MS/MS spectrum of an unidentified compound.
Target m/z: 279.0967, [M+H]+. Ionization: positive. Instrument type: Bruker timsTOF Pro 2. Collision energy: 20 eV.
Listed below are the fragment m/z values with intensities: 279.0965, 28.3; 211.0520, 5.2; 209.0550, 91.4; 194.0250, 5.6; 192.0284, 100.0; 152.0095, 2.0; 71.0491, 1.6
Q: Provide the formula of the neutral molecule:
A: C14H15FN2OS
Q: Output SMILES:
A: CCCC(=O)NCc1nc(-c2ccccc2F)cs1
